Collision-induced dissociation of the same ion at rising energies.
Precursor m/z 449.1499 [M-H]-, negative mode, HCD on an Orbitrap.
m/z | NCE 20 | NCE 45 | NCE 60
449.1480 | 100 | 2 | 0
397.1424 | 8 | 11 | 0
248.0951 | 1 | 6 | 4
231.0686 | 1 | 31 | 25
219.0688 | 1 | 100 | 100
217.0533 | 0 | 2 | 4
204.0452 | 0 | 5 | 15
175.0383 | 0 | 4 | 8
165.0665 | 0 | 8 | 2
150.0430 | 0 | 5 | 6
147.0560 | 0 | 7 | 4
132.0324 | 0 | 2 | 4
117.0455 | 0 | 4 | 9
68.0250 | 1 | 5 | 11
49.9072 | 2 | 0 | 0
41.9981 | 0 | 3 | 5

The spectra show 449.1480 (C23H22ClN6O2-) as the strongest signal at low energy, with 219.0688 (C12H12ClN2-) taking its place at high energy.
Q: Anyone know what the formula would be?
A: C23H23ClN6O2
Q: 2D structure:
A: COc1ccc(-n2nccn2)c(C(=O)N2CCCC2(C)c2nc3c(C)c(Cl)ccc3[nH]2)c1
Q: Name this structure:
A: Nemorexant
